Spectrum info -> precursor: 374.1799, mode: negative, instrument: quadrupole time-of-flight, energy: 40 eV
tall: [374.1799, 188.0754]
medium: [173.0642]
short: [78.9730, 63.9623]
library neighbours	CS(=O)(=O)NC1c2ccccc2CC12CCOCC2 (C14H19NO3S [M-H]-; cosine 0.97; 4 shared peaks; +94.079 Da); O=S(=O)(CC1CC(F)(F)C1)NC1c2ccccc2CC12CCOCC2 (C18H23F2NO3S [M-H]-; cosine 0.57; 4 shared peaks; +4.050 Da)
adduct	[M-H]-
formula	C21H29NO3S
precursor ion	C21H28NO3S-
fragments	188.0754 C8H14NO2S-; 173.0642 C8H13O2S-
smiles	O=S(=O)(CC12CCC(CC1)C2)NC1c2ccccc2CC12CCOCC2
